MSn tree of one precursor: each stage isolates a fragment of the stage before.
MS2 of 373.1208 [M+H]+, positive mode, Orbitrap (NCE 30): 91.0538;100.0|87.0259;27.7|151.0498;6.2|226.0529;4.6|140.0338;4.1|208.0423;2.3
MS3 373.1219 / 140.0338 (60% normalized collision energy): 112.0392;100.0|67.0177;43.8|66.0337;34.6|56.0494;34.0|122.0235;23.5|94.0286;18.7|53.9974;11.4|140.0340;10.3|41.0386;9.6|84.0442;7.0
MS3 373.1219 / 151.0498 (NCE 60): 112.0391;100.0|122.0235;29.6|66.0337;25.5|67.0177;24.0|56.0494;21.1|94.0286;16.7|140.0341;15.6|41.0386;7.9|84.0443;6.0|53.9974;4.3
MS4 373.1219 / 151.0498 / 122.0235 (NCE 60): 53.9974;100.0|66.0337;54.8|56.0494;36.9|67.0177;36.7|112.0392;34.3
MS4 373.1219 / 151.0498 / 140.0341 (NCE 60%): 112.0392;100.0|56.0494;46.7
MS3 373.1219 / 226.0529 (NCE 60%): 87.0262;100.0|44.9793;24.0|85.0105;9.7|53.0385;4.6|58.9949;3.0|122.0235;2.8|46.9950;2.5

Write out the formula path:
C19H21N2O4S+, minus C12H14O2S gives C7H7N2O2+, minus CH3N gives C6H4NO2+
Formula	C19H20N2O4S
Smiles	C1(Oc2ncccc2C(=O)NCC(=O)OCc2ccccc2)CCSC1
